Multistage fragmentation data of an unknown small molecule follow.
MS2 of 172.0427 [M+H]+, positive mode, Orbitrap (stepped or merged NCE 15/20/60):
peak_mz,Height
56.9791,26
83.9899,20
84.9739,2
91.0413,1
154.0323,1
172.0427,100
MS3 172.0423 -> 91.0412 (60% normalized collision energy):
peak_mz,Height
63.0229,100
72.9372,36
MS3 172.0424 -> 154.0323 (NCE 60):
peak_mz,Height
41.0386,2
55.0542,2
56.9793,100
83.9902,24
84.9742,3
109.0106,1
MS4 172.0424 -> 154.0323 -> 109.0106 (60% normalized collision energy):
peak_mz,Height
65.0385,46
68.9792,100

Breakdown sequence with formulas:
C7H10NO2S+ -(H2O)-> C7H8NOS+ -(CH3NO)-> C6H5S+
1. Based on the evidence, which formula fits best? C7H9NO2S
2. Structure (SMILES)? CC(C)c1nc(C(=O)O)cs1
